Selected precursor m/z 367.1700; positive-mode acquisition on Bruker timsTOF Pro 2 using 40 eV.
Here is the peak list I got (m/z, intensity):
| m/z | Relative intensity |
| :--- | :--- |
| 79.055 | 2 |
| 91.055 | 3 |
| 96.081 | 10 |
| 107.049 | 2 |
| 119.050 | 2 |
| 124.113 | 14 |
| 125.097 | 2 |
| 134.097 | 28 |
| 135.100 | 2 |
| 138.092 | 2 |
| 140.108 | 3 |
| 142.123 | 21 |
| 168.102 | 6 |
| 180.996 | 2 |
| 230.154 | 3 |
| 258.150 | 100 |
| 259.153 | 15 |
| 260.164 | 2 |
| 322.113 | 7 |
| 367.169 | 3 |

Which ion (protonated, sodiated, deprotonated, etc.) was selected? [M+H]+. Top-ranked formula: C18H26N2O4S. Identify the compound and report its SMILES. c1cc(CC(=O)N2CCC3(CCCOC3)C2)ccc1S(=O)(=O)NCC. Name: N-ethyl-4-(2-{7-oxa-2-azaspiro[4.5]decan-2-yl}-2-oxoethyl)benzene-1-sulfonamide.
